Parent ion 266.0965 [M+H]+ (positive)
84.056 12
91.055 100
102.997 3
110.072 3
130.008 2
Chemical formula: C12H15N3O2S. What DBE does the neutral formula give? 7. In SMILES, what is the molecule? Cn1cnnc1S(=O)(=O)CCCc1ccccc1. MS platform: Bruker timsTOF Pro 2. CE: 40 eV.
